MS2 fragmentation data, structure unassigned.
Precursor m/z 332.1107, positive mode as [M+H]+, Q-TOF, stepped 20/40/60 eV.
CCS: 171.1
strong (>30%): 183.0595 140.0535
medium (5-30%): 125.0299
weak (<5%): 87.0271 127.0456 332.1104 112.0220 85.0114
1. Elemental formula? C13H21N3O3S2
2. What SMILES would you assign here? CCc1cnc(CCNC(=O)N2CCS(=O)(=O)CC2C)s1
